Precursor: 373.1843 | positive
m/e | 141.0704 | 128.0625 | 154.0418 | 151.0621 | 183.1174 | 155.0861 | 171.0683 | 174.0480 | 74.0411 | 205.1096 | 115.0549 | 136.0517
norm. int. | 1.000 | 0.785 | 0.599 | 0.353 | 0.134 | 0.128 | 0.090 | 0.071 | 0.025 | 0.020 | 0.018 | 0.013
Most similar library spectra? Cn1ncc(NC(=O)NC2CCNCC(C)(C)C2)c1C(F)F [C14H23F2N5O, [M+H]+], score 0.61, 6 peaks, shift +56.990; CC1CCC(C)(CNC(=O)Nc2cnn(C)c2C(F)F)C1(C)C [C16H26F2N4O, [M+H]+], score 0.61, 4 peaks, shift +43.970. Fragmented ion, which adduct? [M+H]+. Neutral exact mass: 372.1762. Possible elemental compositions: C17H23F3N4O2 (-0.8 ppm), C20H22F2N4O (+2.3 ppm), C10H23F3N10S (-2.6 ppm); 74 CHNOPSFCl formulas within 10 ppm. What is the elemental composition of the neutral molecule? C20H22F2N4O. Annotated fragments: 174.0480 C6H6F2N3O+, 171.0683 C6H8FN4O+, 155.0861 C12H11+, 154.0418 C6H5FN3O+, 151.0621 C6H7N4O+. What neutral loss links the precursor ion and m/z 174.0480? C14H17N. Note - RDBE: 11. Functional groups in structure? urea; benzene ring; pyrazole. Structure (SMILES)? FC(F)c1c(NC(=O)NCC(C)(C)c2ccc3ccccc3c2)cnn1C. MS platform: Bruker timsTOF Pro 2. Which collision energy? 40 eV. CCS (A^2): 183.5.
